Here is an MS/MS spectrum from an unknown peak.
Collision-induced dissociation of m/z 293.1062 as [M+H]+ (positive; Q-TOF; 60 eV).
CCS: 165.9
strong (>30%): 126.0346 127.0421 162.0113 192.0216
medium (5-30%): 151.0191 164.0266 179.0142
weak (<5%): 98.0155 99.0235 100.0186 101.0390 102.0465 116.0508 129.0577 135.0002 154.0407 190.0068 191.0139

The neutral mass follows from [M+H]+ as 293.1062 - 1.0073 = 292.0989 Da.
41 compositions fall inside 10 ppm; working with C15H17ClN2O2 (+3.7 ppm; RDBE 8).
Given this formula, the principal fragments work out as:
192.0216 C10H7ClNO+, loss of C5H11NO
164.0266 C9H7ClN+, loss of C6H11NO2
162.0113 C9H5ClN+, loss of C6H13NO2
129.0577 C9H7N+, loss of C6H11ClNO2
127.0421 C9H5N+, loss of C6H13ClNO2
126.0346 C9H4N+, loss of C6H14ClNO2
Portions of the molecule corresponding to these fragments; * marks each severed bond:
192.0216 *COc1ccc(Cl)c2cccnc12
164.0266 *c1ccc(Cl)c2cccnc12
162.0113 *c1ccc(Cl)c2cccnc12
129.0577 *c1ccc(*)c2ncccc12
Solution: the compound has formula C15H17ClN2O2 and SMILES CC(C)(C)NC(=O)COc1ccc(Cl)c2cccnc12.
